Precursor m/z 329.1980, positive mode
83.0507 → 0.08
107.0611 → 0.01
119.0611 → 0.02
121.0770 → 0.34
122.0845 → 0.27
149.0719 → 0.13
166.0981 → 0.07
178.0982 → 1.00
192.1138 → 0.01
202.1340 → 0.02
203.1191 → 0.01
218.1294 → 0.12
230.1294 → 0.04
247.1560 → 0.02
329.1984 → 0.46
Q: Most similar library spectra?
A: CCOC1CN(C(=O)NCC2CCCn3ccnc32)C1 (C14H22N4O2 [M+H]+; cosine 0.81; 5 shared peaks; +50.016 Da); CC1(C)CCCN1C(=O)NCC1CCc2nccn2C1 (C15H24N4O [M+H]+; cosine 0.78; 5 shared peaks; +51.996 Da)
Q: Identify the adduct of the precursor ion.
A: [M+H]+
Q: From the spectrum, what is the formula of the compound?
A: C18H24N4O2
Q: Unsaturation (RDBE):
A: 9
Q: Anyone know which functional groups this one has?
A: amide, piperidine, pyrrolidine, imidazole
Q: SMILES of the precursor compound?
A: C1CC1(C)C(=O)NC1C2CN(C(=O)C3CCCc4nccn43)CC21
Q: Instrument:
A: Bruker timsTOF Pro 2
Q: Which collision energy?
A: 40 eV
Q: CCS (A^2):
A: 187.9
